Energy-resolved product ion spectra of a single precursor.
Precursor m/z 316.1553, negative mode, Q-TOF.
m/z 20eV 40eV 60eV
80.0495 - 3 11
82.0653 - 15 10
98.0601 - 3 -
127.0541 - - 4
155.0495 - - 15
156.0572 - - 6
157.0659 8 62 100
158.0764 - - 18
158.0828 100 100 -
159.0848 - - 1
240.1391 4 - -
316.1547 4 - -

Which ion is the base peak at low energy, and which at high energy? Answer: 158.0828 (C7H12NO3-) and 157.0659 (C11H9O-), respectively.
Adduct	[M-H]-
Fragments	158.0828 C7H12NO3-, 157.0659 C11H9O-, 155.0495 C11H7O-, 82.0653 C5H8N-, 80.0495 C5H6N-
Formula	C18H23NO4
Name	1-[2-(2,3-dihydro-1H-inden-5-yl)acetyl]-2-(methoxymethyl)pyrrolidine-2-carboxylic acid
Smiles	C(=O)(Cc1ccc2c(c1)CCC2)N1CCCC1(COC)C(=O)O
